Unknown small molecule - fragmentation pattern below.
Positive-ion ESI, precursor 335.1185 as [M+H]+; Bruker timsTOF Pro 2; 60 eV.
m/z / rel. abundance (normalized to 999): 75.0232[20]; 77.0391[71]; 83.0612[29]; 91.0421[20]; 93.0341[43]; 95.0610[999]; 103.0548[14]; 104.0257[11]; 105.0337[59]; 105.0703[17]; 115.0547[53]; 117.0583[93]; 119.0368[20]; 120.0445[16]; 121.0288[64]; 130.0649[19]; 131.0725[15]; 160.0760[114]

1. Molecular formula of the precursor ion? C15H19N4O3S+
2. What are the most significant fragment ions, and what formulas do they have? 117.0583 C8H7N+; 95.0610 C5H7N2+; 77.0391 C6H5+
3. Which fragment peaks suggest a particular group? 105.0337 = benzoyl, 77.0391 = phenyl
4. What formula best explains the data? C15H18N4O3S
5. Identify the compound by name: N-[(1-methyl-1H-imidazol-2-yl)methyl]-4-[(prop-2-en-1-yl)sulfamoyl]benzamide
6. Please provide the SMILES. C=CCNS(=O)(=O)c1ccc(C(=O)NCc2nccn2C)cc1
